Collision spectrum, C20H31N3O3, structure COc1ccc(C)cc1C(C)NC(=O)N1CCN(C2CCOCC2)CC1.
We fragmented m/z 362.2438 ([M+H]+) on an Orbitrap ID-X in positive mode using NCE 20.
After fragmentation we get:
149.096 ... 435 | 171.149 ... 1000 | 203.082 ... 61 | 214.155 ... 26 | 275.176 ... 57 | 362.245 ... 88
